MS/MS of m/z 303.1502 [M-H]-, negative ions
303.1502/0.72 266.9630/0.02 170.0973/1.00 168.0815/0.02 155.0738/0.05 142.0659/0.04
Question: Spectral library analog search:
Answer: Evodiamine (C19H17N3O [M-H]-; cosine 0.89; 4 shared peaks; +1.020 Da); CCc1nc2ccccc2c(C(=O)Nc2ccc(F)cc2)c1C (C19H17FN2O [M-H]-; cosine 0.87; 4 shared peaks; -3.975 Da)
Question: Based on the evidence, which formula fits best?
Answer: C20H20N2O
Question: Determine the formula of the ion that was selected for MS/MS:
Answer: C20H19N2O-
Question: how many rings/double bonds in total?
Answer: 12
Question: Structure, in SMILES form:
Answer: c1ccc2c(C3CCC(=O)N3Cc3ccccc3)c(C)[nH]c2c1
Question: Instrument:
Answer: Orbitrap ID-X, MSn scans merged into one pseudo-MS2
Question: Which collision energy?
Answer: stepped or merged NCE 20/40/45/60
